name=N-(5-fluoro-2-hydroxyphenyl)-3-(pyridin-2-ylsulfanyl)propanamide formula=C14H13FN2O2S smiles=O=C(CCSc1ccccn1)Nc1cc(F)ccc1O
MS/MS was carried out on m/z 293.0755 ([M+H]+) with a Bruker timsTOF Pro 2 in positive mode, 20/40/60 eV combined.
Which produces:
#Mass, intensity
78.034, 192
98.040, 72
112.022, 999
126.035, 51
154.030, 22
164.051, 23
166.033, 148
182.062, 253
293.076, 23
